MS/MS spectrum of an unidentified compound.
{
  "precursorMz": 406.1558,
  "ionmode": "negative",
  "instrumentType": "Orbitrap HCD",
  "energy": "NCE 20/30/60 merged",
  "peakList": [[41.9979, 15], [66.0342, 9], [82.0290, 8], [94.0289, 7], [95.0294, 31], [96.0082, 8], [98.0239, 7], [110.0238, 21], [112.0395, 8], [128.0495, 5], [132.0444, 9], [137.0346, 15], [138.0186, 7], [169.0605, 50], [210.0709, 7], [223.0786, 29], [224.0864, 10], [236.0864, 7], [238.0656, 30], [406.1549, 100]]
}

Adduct [M-H]- -> M = 406.1558 + 1.0073 = 407.1631 Da
Mass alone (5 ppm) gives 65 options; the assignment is C23H22FN3O3, error -3.5 ppm, RDBE 14.
The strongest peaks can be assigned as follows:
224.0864 C15H11FN-, loss of C8H10N2O3
169.0605 C7H9N2O3-, loss of C16H12FN
137.0346 C6H5N2O2-, loss of C17H16FNO
110.0238 C5H4NO2-, loss of C18H17FN2O
95.0294 C6H4F-, loss of C17H17N3O3
66.0342 C4H4N-, loss of C19H17FN2O3
41.9979 CNO-, loss of C22H21FN2O2; cyanate
Substructure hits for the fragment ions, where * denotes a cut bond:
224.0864 *C(c1ccc(F)cc1)c1c[nH]c2ccccc12
169.0605 *NC(=O)CCc1cc(OC)no1
137.0346 *NC(=O)CCc1cc(*)no1
110.0238 *Cc1cc(OC)no1
The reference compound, COc1cc(CCC(=O)NCC(c2ccc(F)cc2)c2c[nH]c3ccccc23)on1, has the formula C23H22FN3O3.
Why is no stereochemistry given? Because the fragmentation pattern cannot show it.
